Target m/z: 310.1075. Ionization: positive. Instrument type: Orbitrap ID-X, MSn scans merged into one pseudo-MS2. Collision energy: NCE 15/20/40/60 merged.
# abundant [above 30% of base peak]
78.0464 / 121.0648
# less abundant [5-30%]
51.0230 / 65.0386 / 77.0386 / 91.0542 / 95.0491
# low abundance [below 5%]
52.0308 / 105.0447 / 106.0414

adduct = [M+H]+
neutral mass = 309.1001
precursor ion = C18H16NO4+
fragments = 121.0648 C8H9O+; 95.0491 C6H7O+; 91.0542 C7H7+; 78.0464 C6H6+; 65.0386 C5H5+
formula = C18H15NO4
groups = carboxylic acid, methoxy, benzene ring, pyridine
name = BQCA
smiles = COc1ccc(Cn2cc(C(=O)O)c(=O)c3ccccc32)cc1
